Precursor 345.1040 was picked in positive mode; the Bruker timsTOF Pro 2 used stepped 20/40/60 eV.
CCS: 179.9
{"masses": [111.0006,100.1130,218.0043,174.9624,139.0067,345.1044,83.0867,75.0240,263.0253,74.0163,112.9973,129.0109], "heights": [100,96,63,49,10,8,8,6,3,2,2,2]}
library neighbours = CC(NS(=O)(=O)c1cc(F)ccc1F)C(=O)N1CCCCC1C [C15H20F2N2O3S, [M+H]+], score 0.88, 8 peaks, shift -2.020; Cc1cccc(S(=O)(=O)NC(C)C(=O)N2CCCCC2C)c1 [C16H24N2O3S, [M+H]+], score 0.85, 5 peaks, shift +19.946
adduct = [M+H]+
candidate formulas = C15H21ClN2O3S (+1.7 ppm), C13H17FN4O4S (+3.7 ppm), C15H15F3N2O4 (-4.8 ppm), C10H21N2O9P (-5.1 ppm), C10H19ClF2N6OS (-8.8 ppm); 96 CHNOPSFCl formulas within 10 ppm
formula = C15H21ClN2O3S
fragments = 218.0043 C8H9ClNO2S+; 174.9624 C6H4ClO2S+; 100.1130 C6H14N+
smiles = CC(NS(=O)(=O)c1ccc(Cl)cc1)C(=O)NC1(C(C)C)CC1
